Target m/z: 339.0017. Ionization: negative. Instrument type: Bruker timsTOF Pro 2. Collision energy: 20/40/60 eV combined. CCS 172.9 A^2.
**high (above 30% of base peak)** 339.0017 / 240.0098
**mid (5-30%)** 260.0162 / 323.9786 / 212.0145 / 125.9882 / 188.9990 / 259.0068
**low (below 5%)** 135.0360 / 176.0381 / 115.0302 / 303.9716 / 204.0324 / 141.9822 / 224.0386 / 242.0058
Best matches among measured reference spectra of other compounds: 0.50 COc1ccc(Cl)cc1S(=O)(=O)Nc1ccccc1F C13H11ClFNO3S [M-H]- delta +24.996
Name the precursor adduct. [M-H]-
Molecular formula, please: C14H10ClFN2O3S
Annotated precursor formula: C14H9ClFN2O3S-
Formula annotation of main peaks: 323.9786 C13H6ClFN2O3S-, 303.9716 C13H5ClN2O3S-, 135.0360 C7H4FN2-, 125.9882 C6H3ClO-, 115.0302 C7H3N2-
Functional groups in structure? methoxy; aniline nitrogen; nitrile; sulfonamide; benzene ring; aryl fluoride; aryl chloride
Any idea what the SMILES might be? COc1ccc(S(=O)(=O)Nc2ccc(C#N)cc2F)cc1Cl
What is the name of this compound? 3-chloro-N-(4-cyano-2-fluorophenyl)-4-methoxybenzene-1-sulfonamide
